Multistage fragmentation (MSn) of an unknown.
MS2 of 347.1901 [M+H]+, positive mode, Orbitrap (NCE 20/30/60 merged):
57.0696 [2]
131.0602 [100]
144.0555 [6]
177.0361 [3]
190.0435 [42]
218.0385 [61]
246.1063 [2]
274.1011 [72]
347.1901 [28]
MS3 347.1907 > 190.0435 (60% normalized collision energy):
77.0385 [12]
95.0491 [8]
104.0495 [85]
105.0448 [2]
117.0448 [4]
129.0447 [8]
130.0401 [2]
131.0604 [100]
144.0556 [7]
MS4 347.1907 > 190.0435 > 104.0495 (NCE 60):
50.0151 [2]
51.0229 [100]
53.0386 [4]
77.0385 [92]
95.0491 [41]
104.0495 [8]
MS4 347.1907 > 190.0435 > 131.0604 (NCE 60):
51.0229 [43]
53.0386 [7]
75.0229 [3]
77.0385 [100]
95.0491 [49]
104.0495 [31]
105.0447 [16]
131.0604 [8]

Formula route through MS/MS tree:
C18H27N4OS+ -(C9H19NO)-> C9H8N3S+ -(CHNS)-> C8H7N2+
formula	C18H26N4OS
smiles	CCCCNc1nc(SCC(=O)NC(C)CC)nc2ccccc12
